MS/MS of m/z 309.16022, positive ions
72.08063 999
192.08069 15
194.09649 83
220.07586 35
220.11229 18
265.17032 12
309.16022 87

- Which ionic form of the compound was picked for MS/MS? [M+H]+
- What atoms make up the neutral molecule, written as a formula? C19H20N2O2
- Compound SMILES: CN(C)CCOC(=O)C1c2ccccc2C=Cc2ncccc21
- MS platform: Orbitrap ID-X
- Energy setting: NCE 20
